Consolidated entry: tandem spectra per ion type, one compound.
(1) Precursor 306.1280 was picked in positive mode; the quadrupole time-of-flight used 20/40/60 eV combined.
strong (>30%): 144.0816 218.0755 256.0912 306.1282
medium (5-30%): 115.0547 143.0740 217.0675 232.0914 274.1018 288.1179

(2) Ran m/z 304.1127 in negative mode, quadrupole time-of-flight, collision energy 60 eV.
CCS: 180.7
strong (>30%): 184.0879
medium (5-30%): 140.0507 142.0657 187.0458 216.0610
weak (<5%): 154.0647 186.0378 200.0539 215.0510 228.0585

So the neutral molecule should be 305.1207 from 306.1280 as [M+H]+, 305.1200 from 304.1127 as [M-H]-.
formula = C15H19N3O2S
fragments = from the [M-H]- precursor, 228.0585 C12H10N3S-, 216.0610 C11H10N3S-, 184.0879 C11H10N3-
smiles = COCC(O)CSc1n[nH]c(-c2ccc3c(c2)CCC3)n1
